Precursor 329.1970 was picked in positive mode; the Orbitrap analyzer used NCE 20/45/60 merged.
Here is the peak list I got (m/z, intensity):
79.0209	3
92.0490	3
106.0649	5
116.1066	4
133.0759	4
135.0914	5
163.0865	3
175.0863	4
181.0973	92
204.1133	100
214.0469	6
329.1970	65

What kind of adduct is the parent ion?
[M+H-H2O]+
Molecular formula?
C18H26N4O3
What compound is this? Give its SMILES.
CC(=O)NC1(C(=O)Nc2ccc(N3CCOCC3)cn2)CCCCC1
